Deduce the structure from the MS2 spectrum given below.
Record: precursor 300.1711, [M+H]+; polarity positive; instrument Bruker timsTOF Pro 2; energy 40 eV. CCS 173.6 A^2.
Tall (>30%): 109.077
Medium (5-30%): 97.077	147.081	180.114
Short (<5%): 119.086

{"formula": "C17H21N3O2", "smiles": "Cc1ccc2c(c1)CCC(C(=O)NCc1cc(C)nn1C)O2"}
